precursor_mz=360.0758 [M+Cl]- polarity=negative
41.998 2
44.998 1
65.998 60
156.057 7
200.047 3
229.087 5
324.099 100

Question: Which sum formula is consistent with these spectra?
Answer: C17H15N3O4
Question: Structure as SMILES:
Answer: CCOC(=O)c1ccc(-c2ccc(C=NNC(=O)CC#N)o2)cc1
Question: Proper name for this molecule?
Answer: ethyl 4-(5-{(E)-[2-(cyanoacetyl)hydrazinylidene]methyl}furan-2-yl)benzoate
Question: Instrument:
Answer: Orbitrap ID-X
Question: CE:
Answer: merged NCE 15/20/60
